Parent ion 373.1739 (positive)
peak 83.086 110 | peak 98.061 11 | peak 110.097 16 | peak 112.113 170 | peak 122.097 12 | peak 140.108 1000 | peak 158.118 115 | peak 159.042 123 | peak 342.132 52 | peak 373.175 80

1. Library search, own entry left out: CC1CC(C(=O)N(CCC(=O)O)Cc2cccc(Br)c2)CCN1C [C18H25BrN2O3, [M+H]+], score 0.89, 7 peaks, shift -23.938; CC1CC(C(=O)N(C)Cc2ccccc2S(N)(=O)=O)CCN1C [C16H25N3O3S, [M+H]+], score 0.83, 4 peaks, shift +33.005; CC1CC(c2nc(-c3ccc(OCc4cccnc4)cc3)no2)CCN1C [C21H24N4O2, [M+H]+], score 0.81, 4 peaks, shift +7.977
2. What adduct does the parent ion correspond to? [M+H]+
3. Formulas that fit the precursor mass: C18H23F3N2O3 (+1.5 ppm), C10H22F2N8O5 (-4.0 ppm), C13H30ClN4O4P (-7.2 ppm), C14H19F3N8O (+8.7 ppm), C13H30Cl2N6S (+9.8 ppm); 80 CHNOPSFCl formulas within 10 ppm
4. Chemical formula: C18H23F3N2O3
5. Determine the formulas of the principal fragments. 342.132 C17H19F3NO3+, 159.042 C8H6F3+, 158.118 C8H16NO2+, 140.108 C8H14NO+, 112.113 C7H14N+, 83.086 C6H11+
6. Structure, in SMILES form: C(C(=O)O)N(Cc1ccc(C(F)(F)F)cc1)C(=O)C1CCN(C)C(C)C1
7. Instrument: Bruker timsTOF Pro 2
8. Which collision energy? 40 eV
9. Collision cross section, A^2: 186.9
